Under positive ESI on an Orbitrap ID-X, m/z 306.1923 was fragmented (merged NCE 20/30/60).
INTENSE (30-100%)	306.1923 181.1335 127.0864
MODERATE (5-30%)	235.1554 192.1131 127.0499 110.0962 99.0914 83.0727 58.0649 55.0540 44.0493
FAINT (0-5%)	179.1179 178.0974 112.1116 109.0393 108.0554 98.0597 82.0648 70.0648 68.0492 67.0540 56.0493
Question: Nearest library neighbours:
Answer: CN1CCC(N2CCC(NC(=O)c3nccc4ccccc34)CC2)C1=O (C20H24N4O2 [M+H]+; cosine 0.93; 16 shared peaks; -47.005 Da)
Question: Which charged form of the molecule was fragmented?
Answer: [M+H]+
Question: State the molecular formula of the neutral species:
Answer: C15H23N5O2
Question: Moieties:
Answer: amide, lactam, tertiary amine, piperidine, imidazole
Question: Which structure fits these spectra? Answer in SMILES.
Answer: CN1CCC(N2CCC(NC(=O)c3cn(C)cn3)CC2)C1=O
